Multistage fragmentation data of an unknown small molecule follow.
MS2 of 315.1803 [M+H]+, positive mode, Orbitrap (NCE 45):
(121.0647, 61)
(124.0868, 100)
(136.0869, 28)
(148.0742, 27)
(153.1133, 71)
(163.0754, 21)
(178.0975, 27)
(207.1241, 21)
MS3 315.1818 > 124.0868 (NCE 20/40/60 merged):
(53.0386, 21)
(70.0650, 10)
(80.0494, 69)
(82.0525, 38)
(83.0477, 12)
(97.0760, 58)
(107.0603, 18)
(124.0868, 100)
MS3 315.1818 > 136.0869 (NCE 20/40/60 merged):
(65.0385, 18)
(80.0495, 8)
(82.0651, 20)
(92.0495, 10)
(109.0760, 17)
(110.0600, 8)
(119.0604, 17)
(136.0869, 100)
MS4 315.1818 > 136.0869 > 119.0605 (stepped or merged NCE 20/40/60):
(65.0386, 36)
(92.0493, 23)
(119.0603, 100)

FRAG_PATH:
C17H23N4O2+ -(C11H13NO2)-> C6H10N3+
C17H23N4O2+ -(C10H13NO2)-> C7H10N3+ -(H3N)-> C7H7N2+
Determine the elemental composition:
C17H22N4O2
Structure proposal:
Cc1cccc(OCCC(=O)Nc2cn[nH]c2C2CCNC2)c1
